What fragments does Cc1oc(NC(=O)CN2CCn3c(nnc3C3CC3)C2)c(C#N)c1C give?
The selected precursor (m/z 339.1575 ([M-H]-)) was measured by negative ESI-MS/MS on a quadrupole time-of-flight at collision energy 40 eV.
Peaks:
strong (>30%): 134.049 218.094
medium (5-30%): 82.030 108.045 117.046 120.033 121.064 122.073 133.041 191.082 339.156
weak (<5%): 118.030 119.024 177.113
Ion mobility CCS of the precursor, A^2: 192.2
